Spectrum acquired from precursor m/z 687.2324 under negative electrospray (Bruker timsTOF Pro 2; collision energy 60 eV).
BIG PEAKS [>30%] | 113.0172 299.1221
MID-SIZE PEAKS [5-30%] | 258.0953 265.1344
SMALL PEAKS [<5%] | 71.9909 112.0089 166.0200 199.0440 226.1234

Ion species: [2M-H]-
Elemental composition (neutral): C18H20N2O3S
Tentative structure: CC(C)c1ccc(C2CC2C(=O)NCc2nc(C(=O)O)cs2)cc1
